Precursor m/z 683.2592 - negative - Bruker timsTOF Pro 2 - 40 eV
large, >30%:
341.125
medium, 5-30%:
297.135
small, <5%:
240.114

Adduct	[2M-H]-
Formula	C17H18N4O4
Groups	carboxylic acid, amide, benzene ring, pyrazole
Smiles	O=C(O)CNC(=O)c1ccc(NC(=O)c2cnn3c2CCCC3)cc1
